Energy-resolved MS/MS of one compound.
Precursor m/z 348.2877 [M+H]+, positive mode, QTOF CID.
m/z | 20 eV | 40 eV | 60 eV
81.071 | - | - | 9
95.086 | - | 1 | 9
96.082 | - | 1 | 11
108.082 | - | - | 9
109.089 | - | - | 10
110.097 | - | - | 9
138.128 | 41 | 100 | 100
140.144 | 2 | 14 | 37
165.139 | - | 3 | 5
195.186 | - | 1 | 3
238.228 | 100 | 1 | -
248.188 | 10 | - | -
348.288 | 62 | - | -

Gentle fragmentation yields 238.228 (C14H28N3+) as the main ion, while stronger fragmentation makes 138.128 (C9H16N+) the main ion.
{"fragments": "248.188 C13H22N5+; 238.228 C14H28N3+; 140.144 C9H18N+; 138.128 C9H16N+; 96.082 C6H10N+", "formula": "C18H33N7", "smiles": "CC(c1nnnn1C1CC1)N1CCC(C)(CN2CCN(C)CC2)CC1"}
